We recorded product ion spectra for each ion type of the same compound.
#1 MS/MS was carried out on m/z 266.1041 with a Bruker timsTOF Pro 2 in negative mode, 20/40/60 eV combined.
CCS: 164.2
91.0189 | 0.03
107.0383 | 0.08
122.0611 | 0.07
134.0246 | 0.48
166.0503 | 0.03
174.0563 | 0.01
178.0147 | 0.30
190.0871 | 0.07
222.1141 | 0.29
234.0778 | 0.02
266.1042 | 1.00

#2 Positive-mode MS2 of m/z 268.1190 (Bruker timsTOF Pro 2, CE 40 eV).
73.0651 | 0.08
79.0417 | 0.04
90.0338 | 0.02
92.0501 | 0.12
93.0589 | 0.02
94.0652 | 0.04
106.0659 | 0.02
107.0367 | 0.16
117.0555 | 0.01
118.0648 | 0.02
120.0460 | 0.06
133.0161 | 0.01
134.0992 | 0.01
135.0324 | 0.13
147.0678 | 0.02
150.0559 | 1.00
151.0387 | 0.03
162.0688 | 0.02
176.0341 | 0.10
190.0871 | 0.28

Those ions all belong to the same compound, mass 267.1114 from 266.1041 as [M-H]-; 267.1117 from 268.1190 as [M+H]+.
- Which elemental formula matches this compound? C13H17NO5
- Interpreted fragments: from the [M+H]+ precursor, 190.0871 C11H12NO2+; 150.0559 C8H8NO2+; 135.0324 C7H5NO2+; 107.0367 C6H5NO+; 92.0501 C6H6N+
- Compound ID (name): 2-methoxy-4-(2-methoxybutanamido)benzoic acid
- Propose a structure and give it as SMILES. CCC(OC)C(=O)Nc1ccc(C(=O)O)c(OC)c1
